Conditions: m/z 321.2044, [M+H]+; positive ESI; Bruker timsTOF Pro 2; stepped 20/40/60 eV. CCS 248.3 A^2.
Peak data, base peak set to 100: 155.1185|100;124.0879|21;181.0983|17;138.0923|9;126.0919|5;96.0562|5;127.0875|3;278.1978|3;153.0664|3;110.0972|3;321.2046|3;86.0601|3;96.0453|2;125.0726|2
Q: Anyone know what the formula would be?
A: C15H24N6O2
Q: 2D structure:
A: CCn1nc(C)c(CNC(=O)N2CCC(N3CCCC3=O)C2)n1
